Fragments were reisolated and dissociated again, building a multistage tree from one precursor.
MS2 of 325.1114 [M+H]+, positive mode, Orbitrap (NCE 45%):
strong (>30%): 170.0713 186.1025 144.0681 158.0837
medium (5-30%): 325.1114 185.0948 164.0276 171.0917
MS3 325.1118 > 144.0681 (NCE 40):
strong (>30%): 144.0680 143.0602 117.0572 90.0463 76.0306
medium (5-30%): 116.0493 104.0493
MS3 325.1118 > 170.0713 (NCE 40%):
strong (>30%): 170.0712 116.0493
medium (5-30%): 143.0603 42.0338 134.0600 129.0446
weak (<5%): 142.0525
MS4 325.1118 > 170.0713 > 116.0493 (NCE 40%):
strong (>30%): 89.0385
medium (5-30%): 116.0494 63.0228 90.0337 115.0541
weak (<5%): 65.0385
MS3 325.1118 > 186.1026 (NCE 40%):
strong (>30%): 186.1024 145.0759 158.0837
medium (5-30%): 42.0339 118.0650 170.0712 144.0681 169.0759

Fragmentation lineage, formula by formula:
C17H17N4OS+ -(C8H9N2OS)-> C9H8N2+
C17H17N4OS+ -(C7H9NOS)-> C10H8N3+ -(C2H2N2)-> C8H6N+
C17H17N4OS+ -(C6H5NOS)-> C11H12N3+
Q: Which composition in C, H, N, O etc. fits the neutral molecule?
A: C17H16N4OS
Q: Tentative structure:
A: CC(=NNC(=O)Cc1cccs1)c1ccc(-n2ccnc2)cc1
Q: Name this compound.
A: N'-{1-[4-(1H-imidazol-1-yl)phenyl]ethylidene}-2-(2-thienyl)acetohydrazide
